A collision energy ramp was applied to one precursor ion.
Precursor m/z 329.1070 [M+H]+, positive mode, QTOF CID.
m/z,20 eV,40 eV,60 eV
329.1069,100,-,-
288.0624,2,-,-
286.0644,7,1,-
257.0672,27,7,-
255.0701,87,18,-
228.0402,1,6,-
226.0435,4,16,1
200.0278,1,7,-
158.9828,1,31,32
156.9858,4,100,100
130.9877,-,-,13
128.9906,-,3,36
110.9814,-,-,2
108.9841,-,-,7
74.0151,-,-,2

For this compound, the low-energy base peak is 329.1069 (C15H19ClFN2O3+) and the high-energy base peak is 156.9858 (C7H3ClFO+).
Annotate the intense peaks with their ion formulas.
255.0701 C12H13ClFN2O+; 226.0435 C11H10ClFNO+; 156.9858 C7H3ClFO+; 128.9906 C6H3ClF+
What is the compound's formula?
C15H18ClFN2O3
Compound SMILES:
C1CN(C(=O)c2c(F)cccc2Cl)CCN1CCC(=O)OC
Known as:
methyl 3-[4-(2-chloro-6-fluorobenzoyl)piperazin-1-yl]propanoate
